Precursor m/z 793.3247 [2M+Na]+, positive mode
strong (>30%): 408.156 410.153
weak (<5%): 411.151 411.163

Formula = C20H24ClN5O
Precursor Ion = C40H48Cl2N10NaO2+
Instrument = Bruker timsTOF Pro 2
Collision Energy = stepped 20/40/60 eV
Ccs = 267.6
